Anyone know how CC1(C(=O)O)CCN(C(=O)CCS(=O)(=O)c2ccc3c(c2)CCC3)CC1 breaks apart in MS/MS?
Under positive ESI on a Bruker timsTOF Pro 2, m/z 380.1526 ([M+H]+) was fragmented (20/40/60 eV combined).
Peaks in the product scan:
mz_values: [165.0374,380.1536,334.1475,152.1077,144.1024,198.1129,116.0626,98.0969,237.0582,126.0919,137.0422,167.0344]
intensity_values: [100,79,25,24,24,23,16,16,11,9,7,6]
